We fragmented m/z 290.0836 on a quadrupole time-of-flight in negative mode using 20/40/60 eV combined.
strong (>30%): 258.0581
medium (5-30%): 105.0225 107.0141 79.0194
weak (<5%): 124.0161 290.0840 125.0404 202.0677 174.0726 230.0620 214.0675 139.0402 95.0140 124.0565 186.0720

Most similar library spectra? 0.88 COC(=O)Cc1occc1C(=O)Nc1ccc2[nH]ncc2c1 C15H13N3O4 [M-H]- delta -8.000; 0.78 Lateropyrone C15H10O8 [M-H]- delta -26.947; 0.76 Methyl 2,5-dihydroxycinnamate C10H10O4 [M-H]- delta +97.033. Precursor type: [M-H]-. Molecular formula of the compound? C15H14FNO4. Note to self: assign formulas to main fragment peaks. 258.0581 C14H9FNO3-; 124.0161 C6H4O3-; 107.0141 C6H3O2-; 105.0225 C6H3NO-; 79.0194 C5H3O-. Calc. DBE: 9. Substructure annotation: ester, amide, methoxy, benzene ring, furan, aryl fluoride. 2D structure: COC(=O)Cc1occc1C(=O)Nc1ccc(C)c(F)c1.
